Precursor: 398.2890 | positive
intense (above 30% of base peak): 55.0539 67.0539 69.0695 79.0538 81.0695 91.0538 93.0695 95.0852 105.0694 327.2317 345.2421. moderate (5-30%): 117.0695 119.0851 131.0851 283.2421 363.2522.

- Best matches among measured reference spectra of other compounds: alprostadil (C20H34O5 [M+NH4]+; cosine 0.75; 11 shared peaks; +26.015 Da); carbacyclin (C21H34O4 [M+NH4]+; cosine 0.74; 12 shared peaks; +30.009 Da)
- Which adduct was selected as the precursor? [M+NH4]+
- Predicted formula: C22H36O5
- For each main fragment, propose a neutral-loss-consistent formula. 345.2421 C22H33O3+; 327.2317 C22H31O2+; 91.0538 C7H7+; 81.0695 C6H9+; 67.0539 C5H7+
- Superclass/class: Lipids and lipid-like molecules > Fatty Acyls > Fatty acids and conjugates
- Please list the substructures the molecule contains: carboxylic acid; ketone; alcohol
- Structure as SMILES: CCCCC(C)CC(O)C=CC1C(O)CC(=O)C1CCCCC=CC(=O)O
- Name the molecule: Limaprost
- MS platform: Orbitrap ID-X
- Collision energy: stepped or merged NCE 15/20/60
